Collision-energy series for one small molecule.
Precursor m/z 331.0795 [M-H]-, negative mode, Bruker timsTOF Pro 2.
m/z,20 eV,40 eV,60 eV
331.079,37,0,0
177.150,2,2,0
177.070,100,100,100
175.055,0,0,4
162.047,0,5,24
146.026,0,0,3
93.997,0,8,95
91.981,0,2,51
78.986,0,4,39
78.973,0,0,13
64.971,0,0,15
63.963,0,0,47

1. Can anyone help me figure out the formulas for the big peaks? 177.070 C6H13N2O2S-, 162.047 C5H10N2O2S-, 93.997 CH4NO2S-, 91.981 CH2NO2S-, 78.986 CH3O2S-, 78.973 HNO2S-, 64.971 HO2S-, 63.963 O2S-
2. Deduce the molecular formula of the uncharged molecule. C13H20N2O4S2
3. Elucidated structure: CS(=O)(=O)NC1CCCN(S(=O)(=O)Cc2ccccc2)C1
